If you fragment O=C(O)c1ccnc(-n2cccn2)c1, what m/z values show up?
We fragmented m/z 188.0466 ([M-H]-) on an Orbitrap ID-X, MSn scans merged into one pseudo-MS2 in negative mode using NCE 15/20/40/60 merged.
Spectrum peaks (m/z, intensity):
40.0191: 5; 50.0034: 20; 65.0143: 6; 66.0347: 12; 67.0297: 71; 91.0300: 3; 93.0456: 99; 94.0296: 19; 117.0457: 28; 144.0563: 100; 188.0462: 14
